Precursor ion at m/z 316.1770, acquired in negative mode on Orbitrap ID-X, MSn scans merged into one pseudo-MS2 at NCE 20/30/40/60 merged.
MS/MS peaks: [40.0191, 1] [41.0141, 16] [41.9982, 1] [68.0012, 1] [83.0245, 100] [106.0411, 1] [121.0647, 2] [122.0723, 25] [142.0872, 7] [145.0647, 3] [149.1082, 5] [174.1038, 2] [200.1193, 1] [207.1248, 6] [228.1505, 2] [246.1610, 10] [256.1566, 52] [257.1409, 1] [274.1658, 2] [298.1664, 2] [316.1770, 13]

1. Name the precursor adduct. [M-H]-
2. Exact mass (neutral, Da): 317.1852
3. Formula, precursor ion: C16H22N5O2-
4. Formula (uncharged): C16H23N5O2
5. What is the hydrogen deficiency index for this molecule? 8
6. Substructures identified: amide; pyrazole
7. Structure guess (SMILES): Cc1nc(C(C)(C)NC(=O)c2cc(C3CCCCC3)[nH]n2)no1
